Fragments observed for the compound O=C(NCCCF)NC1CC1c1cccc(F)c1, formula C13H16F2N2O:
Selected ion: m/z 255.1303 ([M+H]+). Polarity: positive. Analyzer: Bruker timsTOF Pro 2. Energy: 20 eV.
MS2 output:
strong (>30%): 152.0873
medium (5-30%): 109.0456 135.0612
